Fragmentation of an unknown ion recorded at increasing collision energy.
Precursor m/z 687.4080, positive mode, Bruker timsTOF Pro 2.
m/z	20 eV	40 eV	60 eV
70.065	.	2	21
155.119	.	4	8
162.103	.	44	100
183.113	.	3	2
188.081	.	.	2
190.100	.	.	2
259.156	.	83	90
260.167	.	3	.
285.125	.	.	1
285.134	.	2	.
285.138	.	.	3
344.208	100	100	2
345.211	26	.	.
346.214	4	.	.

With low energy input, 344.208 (C18H26N5O2+) is the prominent product ion; with high energy input, 162.103 (C9H12N3+) is.
Q: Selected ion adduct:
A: [2M+H]+
Q: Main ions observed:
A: 344.208 C18H26N5O2+, 259.156 C14H19N4O+, 162.103 C9H12N3+, 70.065 C4H8N+
Q: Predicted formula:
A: C18H25N5O2
Q: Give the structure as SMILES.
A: Cc1nc2cc(NC(=O)C3CCCN3C(=O)NC(C)C)ccc2n1C
